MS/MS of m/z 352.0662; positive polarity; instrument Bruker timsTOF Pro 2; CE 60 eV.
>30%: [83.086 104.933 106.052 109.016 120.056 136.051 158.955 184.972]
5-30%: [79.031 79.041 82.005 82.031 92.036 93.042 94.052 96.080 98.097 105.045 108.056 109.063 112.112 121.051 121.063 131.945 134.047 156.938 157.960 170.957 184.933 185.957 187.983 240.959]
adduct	[M+H]+
neutral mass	351.0582
formula	C15H18BrN3O2
smiles	Brc1ccc(-c2noc(C3CN(C4CCCCC4)C3)n2)o1
name	3-(5-bromofuran-2-yl)-5-(1-cyclohexylazetidin-3-yl)-1,2,4-oxadiazole
